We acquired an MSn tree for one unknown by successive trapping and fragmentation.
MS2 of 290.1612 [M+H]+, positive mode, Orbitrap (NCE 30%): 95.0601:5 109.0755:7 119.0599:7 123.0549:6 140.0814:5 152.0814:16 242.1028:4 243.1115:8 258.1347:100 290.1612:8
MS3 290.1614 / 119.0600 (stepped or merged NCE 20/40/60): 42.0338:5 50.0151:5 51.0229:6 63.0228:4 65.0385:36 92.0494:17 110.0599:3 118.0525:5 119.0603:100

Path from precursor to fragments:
C14H20N5O2+, minus C7H13N3O2 gives C7H7N2+
formula	C14H19N5O2
smiles	COc1cc(C)nc(N2CC(OC)(c3ccnn3C)C2)n1
